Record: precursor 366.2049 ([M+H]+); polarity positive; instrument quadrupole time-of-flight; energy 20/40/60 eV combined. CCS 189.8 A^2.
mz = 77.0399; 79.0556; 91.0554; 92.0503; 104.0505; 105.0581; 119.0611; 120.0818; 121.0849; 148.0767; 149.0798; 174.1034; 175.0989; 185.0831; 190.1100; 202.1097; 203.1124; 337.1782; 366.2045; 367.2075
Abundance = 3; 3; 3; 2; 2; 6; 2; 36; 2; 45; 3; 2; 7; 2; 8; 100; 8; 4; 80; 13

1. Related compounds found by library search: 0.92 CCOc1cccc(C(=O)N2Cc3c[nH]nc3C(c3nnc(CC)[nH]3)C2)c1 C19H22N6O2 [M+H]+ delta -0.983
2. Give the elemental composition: C19H23N7O
3. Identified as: 3-[7-(5-ethyl-4H-1,2,4-triazol-3-yl)-2H,4H,5H,6H,7H-pyrazolo[4,3-c]pyridine-5-carbonyl]-N,N-dimethylaniline
4. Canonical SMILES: c1ccc(C(=O)N2Cc3c[nH]nc3C(c3nnc(CC)[nH]3)C2)cc1N(C)C
